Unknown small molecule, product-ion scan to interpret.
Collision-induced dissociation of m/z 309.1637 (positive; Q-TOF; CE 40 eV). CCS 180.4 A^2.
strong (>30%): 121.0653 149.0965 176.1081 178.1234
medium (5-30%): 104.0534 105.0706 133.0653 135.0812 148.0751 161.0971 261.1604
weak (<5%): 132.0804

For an [M+H]+ ion, the uncharged species has mass 309.1637 - 1.0073 = 308.1564 Da.
formula_candidates=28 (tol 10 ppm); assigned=C16H24N2O2S; error=+1.9 ppm; rdbe=6
The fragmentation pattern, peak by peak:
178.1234 C11H16NO+, loss of C5H9NOS
176.1081 C11H14NO+, loss of C5H11NOS
149.0965 C10H13O+, loss of C6H12N2OS
133.0653 C9H9O+, loss of C7H16N2OS
121.0653 C8H9O+, loss of C8H16N2OS
Matched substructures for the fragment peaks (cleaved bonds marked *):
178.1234 *N1CCc2ccc(OCC)cc2C1
176.1081 *N1CCc2ccc(OCC)cc2C1
121.0653 *c1ccc(OCC)cc1*
With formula C16H24N2O2S, the structure that explains the spectrum is CCOc1ccc2c(c1)CN(C(=O)C(N)CCSC)CC2.
